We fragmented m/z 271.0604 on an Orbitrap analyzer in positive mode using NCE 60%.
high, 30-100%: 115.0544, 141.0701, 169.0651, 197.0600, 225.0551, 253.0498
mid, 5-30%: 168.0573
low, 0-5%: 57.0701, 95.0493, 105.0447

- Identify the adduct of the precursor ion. [M+H]+
- Candidate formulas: C15H10O5 (+1.1 ppm), C7H11F5O5 (+1.7 ppm), C8H8ClFN8 (-4.9 ppm); 19 CHNOPSFCl formulas within 5 ppm
- Formula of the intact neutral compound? C15H10O5
- Which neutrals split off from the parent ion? H2O (water) to 253.0498
- Putative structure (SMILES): Cc1cc(O)c2c(=O)c3c(O)cccc3c(=O)oc2c1
- Identify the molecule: Alternaphenol B
